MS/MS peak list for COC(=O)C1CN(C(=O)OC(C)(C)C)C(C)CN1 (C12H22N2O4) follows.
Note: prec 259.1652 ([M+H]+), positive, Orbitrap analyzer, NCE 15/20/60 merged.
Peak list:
44.049=7;56.049=21;57.070=6;58.065=5;70.065=13;82.065=2;97.076=6;99.091=35;130.086=2;157.097=4;159.113=100;203.103=30
